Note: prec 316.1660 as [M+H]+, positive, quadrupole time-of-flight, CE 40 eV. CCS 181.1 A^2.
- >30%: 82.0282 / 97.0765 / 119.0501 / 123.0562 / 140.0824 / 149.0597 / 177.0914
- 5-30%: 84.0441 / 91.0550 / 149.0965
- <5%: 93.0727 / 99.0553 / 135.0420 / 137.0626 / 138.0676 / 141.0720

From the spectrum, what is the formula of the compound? C17H21N3O3
Inferred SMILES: Cc1c(C(=O)NC(C)c2ccc3c(c2)OCCCO3)cnn1C
